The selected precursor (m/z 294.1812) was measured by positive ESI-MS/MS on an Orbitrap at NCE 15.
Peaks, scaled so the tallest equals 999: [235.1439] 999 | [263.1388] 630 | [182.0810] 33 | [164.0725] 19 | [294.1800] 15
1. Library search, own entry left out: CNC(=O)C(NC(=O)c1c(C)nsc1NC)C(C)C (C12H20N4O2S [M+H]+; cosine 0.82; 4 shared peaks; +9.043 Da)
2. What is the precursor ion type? [M+H]+
3. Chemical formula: C15H23N3O3
4. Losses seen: CH5N (methylamine) to 263.1388
5. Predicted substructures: amide; pyridine
6. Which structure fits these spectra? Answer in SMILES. c1cc(C(=O)NC(C(=O)NC)C(C)C)c(=O)[nH]c1C(C)C
